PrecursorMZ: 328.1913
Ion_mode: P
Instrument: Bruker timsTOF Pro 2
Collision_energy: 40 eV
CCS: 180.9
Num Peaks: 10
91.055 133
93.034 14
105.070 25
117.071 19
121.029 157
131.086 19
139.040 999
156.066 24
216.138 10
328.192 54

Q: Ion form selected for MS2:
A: [M+H]+
Q: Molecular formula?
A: C20H25NO3
Q: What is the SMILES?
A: C1CC(C)(C)C(c2ccccc2)CN1C(=O)c1cc(CO)c(C)o1
